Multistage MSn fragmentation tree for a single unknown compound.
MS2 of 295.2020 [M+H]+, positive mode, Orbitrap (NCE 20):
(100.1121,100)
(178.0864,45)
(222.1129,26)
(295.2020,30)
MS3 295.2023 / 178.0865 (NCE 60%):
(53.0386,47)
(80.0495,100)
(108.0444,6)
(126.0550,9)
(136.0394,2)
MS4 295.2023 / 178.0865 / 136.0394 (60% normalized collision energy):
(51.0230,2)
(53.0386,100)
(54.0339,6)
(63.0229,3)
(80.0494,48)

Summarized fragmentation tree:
C16H27N2O3+, minus C6H15NO gives C10H12NO2+, minus C3H6 gives C7H6NO2+
1. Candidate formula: C16H26N2O3
2. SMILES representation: CCCOc1ccc(C(=O)OCCN(CC)CC)cc1N
3. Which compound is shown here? proparacaine
